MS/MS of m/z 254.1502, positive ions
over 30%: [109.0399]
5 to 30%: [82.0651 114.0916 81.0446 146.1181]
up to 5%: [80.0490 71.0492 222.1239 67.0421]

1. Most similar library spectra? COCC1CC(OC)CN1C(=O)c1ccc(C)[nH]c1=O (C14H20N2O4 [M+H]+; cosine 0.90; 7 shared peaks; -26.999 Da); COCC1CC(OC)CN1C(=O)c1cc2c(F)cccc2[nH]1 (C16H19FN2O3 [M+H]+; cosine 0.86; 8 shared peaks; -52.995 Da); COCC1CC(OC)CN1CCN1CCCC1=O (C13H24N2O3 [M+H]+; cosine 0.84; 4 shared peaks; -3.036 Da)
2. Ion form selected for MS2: [M+H]+
3. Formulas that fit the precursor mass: C12H19N3O3 (+1.1 ppm), C10H21F2N3S (+2.0 ppm), C7H20ClN7O (+4.5 ppm), C11H24ClNO3 (-6.1 ppm), C12H22ClF2N (+8.1 ppm); 9 CHNOPSFCl formulas within 10 ppm
4. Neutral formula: C12H19N3O3
5. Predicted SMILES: COCC1CC(OC)CN1C(=O)c1c[nH]c(C)n1
6. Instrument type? Bruker timsTOF Pro 2
7. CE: 40 eV
8. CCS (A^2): 155.7
